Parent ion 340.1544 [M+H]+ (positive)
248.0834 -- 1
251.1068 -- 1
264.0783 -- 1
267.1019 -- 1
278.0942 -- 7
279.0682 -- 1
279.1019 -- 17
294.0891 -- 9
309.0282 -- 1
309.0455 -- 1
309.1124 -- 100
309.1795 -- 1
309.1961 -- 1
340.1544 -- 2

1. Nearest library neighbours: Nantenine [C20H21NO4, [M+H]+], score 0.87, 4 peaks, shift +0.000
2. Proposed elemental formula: C20H21NO4
3. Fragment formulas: 309.1124 C19H17O4+, 294.0891 C18H14O4+, 279.1019 C18H15O3+, 278.0942 C18H14O3+
4. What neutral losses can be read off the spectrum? CH5N (methylamine) to 309.1124
5. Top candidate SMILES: COc1ccc2c(c1OC)CC1c3c(cc4c(c3-2)OCO4)CCN1C
6. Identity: Crebanine
7. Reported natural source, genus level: Stephania
8. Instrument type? Orbitrap ID-X
9. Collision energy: NCE 30%
